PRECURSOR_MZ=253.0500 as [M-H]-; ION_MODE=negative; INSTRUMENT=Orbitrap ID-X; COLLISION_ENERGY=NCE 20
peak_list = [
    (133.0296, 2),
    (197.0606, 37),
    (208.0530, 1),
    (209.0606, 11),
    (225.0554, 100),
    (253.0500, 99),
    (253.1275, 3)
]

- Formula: C15H10O4
- What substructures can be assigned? phenol, benzene ring
- Identify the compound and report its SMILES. c12ccccc1c(=O)c(O)c(-c1ccc(O)cc1)o2
- Proposed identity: 3,4'-DIHYDROXYFLAVONE
